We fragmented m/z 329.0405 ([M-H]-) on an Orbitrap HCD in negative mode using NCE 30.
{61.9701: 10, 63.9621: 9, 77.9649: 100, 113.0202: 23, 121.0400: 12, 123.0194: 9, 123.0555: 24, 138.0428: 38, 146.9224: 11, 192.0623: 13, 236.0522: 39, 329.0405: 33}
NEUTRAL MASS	330.0486
CANDIDATE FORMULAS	C16H11FN2O3S (+1.0 ppm), C9H11FN8OS2 (-1.1 ppm), C7H15Cl2F3N4O3 (+1.4 ppm), C13H12F2N2O4S (-2.4 ppm), C19H10N2O2S (+4.5 ppm); 54 CHNOPSFCl formulas within 5 ppm
FORMULA	C13H12F2N2O4S
FRAGMENTS	236.0522 C12H8F2NO2-; 138.0428 C6H6N2O2-; 77.9649 NO2S-
GROUPS	ester, sulfonamide, benzene ring, aryl fluoride
SMILES	CC1=NS(=O)(=O)N(C)C=C1C(=O)OCc1cc(F)ccc1F
NAME	2,5-DIFLUOROBENZYL 2,5-DIMETHYL-2H-1,2,6-THIADIAZINE-4-CARBOXYLATE 1,1-DIOXIDE
